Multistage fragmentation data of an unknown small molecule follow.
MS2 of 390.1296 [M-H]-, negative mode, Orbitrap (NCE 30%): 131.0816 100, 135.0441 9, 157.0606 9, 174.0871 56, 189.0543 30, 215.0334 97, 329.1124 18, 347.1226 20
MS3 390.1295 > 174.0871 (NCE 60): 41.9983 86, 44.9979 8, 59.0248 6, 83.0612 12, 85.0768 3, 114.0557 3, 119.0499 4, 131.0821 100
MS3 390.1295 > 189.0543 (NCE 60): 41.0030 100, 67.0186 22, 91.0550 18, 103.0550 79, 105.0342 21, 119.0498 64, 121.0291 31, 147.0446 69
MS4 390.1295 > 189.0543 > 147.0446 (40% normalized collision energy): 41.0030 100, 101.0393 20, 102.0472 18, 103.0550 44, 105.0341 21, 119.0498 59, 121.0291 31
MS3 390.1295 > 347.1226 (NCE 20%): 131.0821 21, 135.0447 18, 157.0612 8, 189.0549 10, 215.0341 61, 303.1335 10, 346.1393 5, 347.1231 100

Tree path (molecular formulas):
C18H20N3O7- -(C12H8O4)-> C6H12N3O3-
C18H20N3O7- -(CHNO)-> C17H19N2O6-
{"formula": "C18H21N3O7", "smiles": "Cc1c(CC(=O)NC(CCCNC(N)=O)C(=O)O)c(=O)oc2cc(O)ccc12", "name": "EiM07-20341"}
